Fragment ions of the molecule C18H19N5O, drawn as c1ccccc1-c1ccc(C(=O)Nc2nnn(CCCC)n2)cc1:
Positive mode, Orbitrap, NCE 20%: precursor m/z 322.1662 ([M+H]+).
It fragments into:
strong (>30%): 181.0647 [C13H9O+] 266.1035 [C14H12N5O+] 322.1660 [C18H20N5O+]
medium (5-30%): 304.1556 [C18H18N5+]
weak (<5%): 155.0851 [C12H11+] 238.0974
